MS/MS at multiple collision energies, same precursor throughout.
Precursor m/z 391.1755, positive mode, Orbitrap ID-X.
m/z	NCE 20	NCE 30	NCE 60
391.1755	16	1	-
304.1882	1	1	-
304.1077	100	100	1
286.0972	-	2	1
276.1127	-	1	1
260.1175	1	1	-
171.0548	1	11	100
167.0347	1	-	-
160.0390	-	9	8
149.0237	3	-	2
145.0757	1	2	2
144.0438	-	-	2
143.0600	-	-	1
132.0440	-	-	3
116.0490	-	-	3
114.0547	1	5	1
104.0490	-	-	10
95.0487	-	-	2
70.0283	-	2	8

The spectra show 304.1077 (C18H14N3O2+) as the strongest signal at low energy, with 171.0548 (C10H7N2O+) taking its place at high energy.
1. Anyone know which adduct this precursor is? [M+H]+
2. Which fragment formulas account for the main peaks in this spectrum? 304.1077 C18H14N3O2+, 171.0548 C10H7N2O+, 104.0490 C7H6N+
3. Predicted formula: C22H22N4O3
4. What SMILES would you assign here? Cc1c(NC(=O)c2cnn(-c3ccccc3)c2)cccc1C(=O)N1CCOCC1
